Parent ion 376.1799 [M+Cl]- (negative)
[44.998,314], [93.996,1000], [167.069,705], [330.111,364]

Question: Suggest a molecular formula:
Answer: C20H27N3O2
Question: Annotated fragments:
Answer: 167.069 C7H9N3O2-
Question: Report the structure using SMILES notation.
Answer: CC1(CNC(=O)N2CC(=O)NC3CCCCC32)Cc2ccccc2C1
Question: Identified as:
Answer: N-[(2-methyl-2,3-dihydro-1H-inden-2-yl)methyl]-3-oxo-decahydroquinoxaline-1-carboxamide
Question: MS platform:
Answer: Orbitrap ID-X
Question: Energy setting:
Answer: 20% (normalized)
